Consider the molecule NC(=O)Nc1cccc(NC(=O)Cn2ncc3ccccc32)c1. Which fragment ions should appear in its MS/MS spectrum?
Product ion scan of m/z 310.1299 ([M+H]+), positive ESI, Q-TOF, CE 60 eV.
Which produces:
low (0-5%): 93.058 [C6H7N+], 94.066 [C6H8N+], 102.048, 119.037, 119.061 [C7H7N2+], 120.047 [C7H6NO+], 121.076 [C7H9N2+]. mid (5-30%): 147.056 [C8H7N2O+]. high (30-100%): 77.040 [C6H5+], 103.055, 104.050 [C7H6N+], 131.061 [C8H7N2+].
CCS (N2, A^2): 166.0
